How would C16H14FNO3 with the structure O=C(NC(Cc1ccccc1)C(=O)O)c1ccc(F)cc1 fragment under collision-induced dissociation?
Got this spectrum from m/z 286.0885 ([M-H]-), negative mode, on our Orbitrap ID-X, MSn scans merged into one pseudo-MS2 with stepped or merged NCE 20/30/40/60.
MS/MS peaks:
strong (>30%): 150.035 95.030 [C6H4F-] 41.998 [CNO-] 91.055 [C7H7-]
medium (5-30%): 75.024 [C6H3-] 242.097 [C15H13FNO-] 110.041 [C6H5FN-] 286.086 [C16H13FNO3-] 138.035
weak (<5%): 120.025 [C7H3FN-] 122.041 [C7H5FN-] 147.044 [C9H7O2-]
